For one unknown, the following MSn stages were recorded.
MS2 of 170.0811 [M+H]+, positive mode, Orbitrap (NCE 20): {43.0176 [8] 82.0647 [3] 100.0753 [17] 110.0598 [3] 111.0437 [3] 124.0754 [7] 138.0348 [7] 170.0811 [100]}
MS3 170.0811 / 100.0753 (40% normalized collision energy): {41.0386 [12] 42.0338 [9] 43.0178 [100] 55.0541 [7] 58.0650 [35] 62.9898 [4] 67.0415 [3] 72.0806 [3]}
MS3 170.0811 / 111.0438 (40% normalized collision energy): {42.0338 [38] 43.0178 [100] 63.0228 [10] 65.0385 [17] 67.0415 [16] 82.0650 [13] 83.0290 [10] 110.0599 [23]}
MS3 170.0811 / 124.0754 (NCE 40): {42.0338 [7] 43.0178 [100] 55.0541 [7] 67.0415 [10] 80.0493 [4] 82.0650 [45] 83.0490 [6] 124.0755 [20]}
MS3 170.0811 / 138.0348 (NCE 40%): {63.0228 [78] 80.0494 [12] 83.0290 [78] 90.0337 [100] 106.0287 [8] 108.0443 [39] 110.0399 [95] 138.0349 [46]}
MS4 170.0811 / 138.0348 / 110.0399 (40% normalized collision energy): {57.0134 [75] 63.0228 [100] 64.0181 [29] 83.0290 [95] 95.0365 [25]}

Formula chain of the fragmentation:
C8H12NO3+, minus C2H5NO gives C6H7O2+
C8H12NO3+, minus CH2O2 gives C7H10NO+
Question: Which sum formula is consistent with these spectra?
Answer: C8H11NO3
Question: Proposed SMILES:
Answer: Cc1noc(C)c1C(C)C(=O)O
